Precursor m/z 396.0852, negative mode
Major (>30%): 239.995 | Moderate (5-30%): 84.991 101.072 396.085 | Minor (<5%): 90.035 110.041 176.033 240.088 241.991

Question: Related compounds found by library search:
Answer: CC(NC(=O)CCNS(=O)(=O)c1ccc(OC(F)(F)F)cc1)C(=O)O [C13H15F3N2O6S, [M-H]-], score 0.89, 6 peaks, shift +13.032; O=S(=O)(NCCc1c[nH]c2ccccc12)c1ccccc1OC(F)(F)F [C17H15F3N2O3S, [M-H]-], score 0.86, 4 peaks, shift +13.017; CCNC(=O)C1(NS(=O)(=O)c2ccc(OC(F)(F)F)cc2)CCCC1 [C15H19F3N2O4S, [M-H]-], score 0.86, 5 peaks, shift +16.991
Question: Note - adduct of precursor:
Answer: [M-H]-
Question: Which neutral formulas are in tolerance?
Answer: C14H18F3N3O5S (+1.4 ppm), C12H21ClN5O6P (+1.7 ppm), C11H26Cl2N3O6P (-2.9 ppm), C10H26ClFN5O2PS2 (-3.4 ppm), C15H17F2N7S2 (-7.6 ppm); 181 CHNOPSFCl formulas within 10 ppm
Question: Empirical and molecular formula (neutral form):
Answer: C14H18F3N3O5S
Question: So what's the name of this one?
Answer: N-methyl-N-[(methylcarbamoyl)methyl]-3-[4-(trifluoromethoxy)benzenesulfonamido]propanamide
Question: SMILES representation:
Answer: CNC(=O)CN(C)C(=O)CCNS(=O)(=O)c1ccc(OC(F)(F)F)cc1
Question: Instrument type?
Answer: Bruker timsTOF Pro 2
Question: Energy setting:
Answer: 20/40/60 eV combined
Question: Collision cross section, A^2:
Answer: 183.4
